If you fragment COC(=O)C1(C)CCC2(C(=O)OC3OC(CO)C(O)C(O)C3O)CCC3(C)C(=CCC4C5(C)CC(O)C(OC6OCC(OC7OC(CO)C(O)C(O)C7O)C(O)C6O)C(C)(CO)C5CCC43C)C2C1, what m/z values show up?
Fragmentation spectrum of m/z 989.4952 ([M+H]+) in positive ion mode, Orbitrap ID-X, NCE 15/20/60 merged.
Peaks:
strong (>30%): 105.0694 173.1321 185.1322 187.1483 295.1021 [C11H19O9+] 479.3155 497.3266 515.3361
